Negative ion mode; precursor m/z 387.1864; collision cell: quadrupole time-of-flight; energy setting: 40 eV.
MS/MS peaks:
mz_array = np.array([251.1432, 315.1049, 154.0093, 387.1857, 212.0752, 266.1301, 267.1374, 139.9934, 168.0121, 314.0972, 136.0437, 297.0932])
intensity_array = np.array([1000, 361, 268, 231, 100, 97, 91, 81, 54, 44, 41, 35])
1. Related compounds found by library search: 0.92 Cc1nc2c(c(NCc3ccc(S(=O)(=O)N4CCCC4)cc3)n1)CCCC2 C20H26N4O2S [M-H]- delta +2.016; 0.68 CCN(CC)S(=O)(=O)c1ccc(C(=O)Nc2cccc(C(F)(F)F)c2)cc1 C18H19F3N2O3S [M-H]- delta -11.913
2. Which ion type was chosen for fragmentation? [M-H]-
3. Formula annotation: C20H28N4O2S
4. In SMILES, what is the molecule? Cc1nc2c(c(NCc3ccc(S(=O)(=O)N(C)C(C)C)cc3)n1)CCCC2
